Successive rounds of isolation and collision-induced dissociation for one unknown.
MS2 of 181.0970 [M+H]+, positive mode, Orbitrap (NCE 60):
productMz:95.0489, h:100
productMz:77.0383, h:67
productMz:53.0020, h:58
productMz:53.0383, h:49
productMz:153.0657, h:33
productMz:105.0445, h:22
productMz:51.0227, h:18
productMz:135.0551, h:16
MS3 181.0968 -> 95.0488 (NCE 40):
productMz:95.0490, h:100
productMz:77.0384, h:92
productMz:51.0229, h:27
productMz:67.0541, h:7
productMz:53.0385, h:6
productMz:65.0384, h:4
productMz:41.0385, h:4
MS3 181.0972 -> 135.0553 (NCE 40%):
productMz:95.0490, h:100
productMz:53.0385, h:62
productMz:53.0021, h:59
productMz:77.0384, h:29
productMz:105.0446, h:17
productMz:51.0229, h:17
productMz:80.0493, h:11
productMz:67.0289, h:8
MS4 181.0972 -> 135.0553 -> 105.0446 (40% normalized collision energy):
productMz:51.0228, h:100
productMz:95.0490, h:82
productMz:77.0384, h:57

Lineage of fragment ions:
C9H13N2O2+ -(C2H6O)-> C7H7N2O+ -(CH2O)-> C6H5N2+
Neutral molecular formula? C9H12N2O2. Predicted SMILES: CCn1nc(C2CC2)cc1C(=O)O. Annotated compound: 3-cyclopropyl-1-ethyl-1H-pyrazole-5-carboxylic acid.
